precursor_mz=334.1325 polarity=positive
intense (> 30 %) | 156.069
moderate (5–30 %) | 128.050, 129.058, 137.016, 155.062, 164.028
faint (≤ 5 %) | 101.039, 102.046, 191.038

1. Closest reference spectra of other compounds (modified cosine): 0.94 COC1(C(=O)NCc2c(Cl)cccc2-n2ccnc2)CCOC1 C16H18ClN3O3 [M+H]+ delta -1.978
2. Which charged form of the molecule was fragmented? [M+H]+
3. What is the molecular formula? C17H20ClN3O2
4. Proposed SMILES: COCCC1(C(=O)NCc2c(Cl)cccc2-n2ccnc2)CC1
5. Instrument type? Bruker timsTOF Pro 2
6. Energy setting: 60 eV
